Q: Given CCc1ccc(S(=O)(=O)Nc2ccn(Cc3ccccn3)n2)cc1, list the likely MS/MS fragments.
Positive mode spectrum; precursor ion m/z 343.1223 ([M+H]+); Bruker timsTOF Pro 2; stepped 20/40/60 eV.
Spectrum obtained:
[92.0497, 33] <C6H6N+>,[93.0575, 94] <C6H7N+>,[96.0560, 10] <C4H6N3+>,[131.0608, 7],[173.0825, 8] <C9H9N4+>,[174.0903, 26],[343.1230, 100] <C17H19N4O2S+>
